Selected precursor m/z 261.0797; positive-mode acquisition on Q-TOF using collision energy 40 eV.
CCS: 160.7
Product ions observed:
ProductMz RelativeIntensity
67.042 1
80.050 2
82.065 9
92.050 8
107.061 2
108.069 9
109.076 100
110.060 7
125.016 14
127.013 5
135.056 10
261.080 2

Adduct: [M+H]+
Formula: C14H13ClN2O
Smiles: Cc1ccncc1NC(=O)Cc1ccc(Cl)cc1
Name: 2-(4-chlorophenyl)-N-(4-methylpyridin-3-yl)acetamide
